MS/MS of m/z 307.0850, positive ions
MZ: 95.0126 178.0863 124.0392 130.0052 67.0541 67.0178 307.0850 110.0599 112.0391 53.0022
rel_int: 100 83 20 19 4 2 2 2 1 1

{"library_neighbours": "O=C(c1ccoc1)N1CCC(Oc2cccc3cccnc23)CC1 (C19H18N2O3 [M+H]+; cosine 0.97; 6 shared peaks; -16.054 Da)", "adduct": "[M+H]+", "candidate_formulas": "C10H18ClF3N2OS (-1.1 ppm), C8H14F4N4O2S (+1.2 ppm), C15H15ClN2O3 (+2.0 ppm); 33 CHNOPSFCl formulas within 5 ppm", "formula": "C15H15ClN2O3", "smiles": "O=C(c1ccco1)N1CCC(Oc2ccncc2Cl)CC1", "instrument": "Orbitrap ID-X, MSn scans merged into one pseudo-MS2", "collision_energy": "NCE 15/20/40/60 merged"}
